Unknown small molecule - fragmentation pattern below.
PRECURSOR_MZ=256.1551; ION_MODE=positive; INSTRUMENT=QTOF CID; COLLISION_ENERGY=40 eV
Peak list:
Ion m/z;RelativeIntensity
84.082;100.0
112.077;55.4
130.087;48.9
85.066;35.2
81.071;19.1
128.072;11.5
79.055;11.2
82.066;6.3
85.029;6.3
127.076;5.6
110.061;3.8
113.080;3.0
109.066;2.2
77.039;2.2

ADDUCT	[M+H]+
FORMULA	C13H21NO4
GROUPS	carboxylic acid; amide; pyrrolidine
SMILES	N1(C(=O)CC2CCCCO2)CCC(C)(C(=O)O)C1
NAME	3-methyl-1-[2-(oxan-2-yl)acetyl]pyrrolidine-3-carboxylic acid
